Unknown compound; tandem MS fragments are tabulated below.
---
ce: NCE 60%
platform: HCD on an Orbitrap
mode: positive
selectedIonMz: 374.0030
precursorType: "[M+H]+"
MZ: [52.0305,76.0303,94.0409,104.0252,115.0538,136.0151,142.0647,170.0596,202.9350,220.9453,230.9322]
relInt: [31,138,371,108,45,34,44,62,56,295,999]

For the [M+H]+ case the neutral comes to 374.0030 - 1.0073 = 372.9957 Da.
The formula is C17H12INO (-1.7 ppm, RDBE 12).
Going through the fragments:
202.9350 C6H4I+, loss of C11H9NO
170.0596 C11H8NO+, loss of C6H5I
142.0647 C10H8N+, loss of C7H5IO
104.0252 C7H4O+, loss of C10H9IN
76.0303 C6H4+, loss of C11H9INO
Which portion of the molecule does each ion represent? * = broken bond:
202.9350 *c1ccc(I)cc1
170.0596 *C(=O)c1c[nH]cc1-c1ccccc1
142.0647 *c1c[nH]cc1-c1ccccc1
104.0252 *C(=O)c1ccc(*)cc1
Final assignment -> (4-iodophenyl)(4-phenyl-1H-pyrrol-3-yl)methanone, C17H12INO, O=C(c1ccc(I)cc1)c1c[nH]cc1-c1ccccc1
